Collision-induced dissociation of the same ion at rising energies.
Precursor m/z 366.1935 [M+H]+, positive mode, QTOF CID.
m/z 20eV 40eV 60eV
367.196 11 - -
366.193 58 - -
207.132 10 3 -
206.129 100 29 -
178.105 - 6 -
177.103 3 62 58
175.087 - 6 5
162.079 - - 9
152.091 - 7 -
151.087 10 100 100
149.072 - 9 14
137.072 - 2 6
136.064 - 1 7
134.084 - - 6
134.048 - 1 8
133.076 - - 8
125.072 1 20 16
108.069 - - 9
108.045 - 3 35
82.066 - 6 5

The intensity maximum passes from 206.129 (C11H16N3O+) at low energy to 151.087 (C8H11N2O+) at high energy.
- Neutral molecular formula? C20H23N5O2
- Compound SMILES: COc1ccnc(N2CCN(CCc3nc(-c4ccccc4)no3)CC2)c1
